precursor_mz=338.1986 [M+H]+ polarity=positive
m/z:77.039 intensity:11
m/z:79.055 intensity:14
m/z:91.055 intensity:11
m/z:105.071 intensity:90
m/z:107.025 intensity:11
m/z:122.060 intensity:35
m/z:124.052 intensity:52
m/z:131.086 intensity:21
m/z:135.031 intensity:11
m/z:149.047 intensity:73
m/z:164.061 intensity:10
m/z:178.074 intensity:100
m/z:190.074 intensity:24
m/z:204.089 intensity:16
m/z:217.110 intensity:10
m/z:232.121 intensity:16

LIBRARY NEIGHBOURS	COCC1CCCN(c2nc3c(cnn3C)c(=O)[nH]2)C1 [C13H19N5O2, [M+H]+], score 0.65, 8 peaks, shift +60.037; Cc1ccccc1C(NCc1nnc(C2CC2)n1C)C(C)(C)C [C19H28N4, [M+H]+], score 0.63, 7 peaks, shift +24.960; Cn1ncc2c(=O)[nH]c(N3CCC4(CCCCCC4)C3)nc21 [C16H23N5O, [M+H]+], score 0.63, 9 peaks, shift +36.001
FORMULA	C19H23N5O
FRAGMENTS	190.074 C8H8N5O+; 178.074 C7H8N5O+; 149.047 C6H5N4O+; 131.086 C10H11+; 105.071 C8H9+
SMILES	[nH]1c(N2CCCC(Cc3ccc(C)cc3)C2)nc2c(cnn2C)c1=O
INSTRUMENT	Bruker timsTOF Pro 2
COLLISION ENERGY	60 eV
CCS	184.1
